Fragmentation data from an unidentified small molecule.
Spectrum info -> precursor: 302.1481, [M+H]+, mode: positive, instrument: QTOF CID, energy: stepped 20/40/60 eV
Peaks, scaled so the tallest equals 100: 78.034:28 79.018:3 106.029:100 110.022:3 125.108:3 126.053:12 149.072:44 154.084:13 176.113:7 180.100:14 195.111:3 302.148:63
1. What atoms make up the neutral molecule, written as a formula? C14H18F3N3O
2. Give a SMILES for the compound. CC1(C)CN(CC(F)(F)F)CCN1Cc1ccc(C#N)o1
